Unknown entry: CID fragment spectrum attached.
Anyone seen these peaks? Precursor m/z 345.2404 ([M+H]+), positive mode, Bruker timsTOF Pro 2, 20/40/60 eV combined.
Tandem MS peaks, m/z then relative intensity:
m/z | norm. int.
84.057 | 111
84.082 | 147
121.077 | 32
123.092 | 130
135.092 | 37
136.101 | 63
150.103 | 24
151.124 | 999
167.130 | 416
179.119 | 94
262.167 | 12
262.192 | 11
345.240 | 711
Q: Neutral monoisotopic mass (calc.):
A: 344.2325
Q: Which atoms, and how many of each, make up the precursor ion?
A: C18H29N6O+
Q: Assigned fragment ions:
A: 167.130 C8H15N4+; 151.124 C9H15N2+; 84.082 C5H10N+
Q: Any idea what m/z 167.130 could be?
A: C8H15N4+
Q: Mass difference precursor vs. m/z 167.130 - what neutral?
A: C10H14N2O
Q: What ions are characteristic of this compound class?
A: 84.082 = tetrahydropyridinium (piperidine type)
Q: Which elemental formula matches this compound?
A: C18H28N6O
Q: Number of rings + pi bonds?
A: 8
Q: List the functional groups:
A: amide, piperidine, pyrazole
Q: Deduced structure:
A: CCc1nn(C)c(CC)c1CC(=O)N1CCCCC1c1n[nH]c(C)n1
